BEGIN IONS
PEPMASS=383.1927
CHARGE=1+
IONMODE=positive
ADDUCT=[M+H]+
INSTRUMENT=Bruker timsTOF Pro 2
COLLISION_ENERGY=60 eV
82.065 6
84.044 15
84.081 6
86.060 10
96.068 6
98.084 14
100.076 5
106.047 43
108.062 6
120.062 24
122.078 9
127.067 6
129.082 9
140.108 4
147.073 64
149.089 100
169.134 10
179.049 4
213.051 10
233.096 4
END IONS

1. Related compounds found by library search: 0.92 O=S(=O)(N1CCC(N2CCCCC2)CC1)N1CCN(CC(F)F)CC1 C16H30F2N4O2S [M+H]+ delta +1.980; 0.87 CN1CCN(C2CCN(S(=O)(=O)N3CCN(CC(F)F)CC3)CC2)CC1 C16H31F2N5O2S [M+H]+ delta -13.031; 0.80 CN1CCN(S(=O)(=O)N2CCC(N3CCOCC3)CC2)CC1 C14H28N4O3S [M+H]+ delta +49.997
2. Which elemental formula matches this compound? C15H28F2N4O3S
3. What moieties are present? tertiary amine; sulfonamide; piperidine; piperazine; morpholine
4. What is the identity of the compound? 4-(1-{[4-(2,2-difluoroethyl)piperazin-1-yl]sulfonyl}piperidin-4-yl)morpholine
5. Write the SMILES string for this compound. O=S(=O)(N1CCC(N2CCOCC2)CC1)N1CCN(CC(F)F)CC1
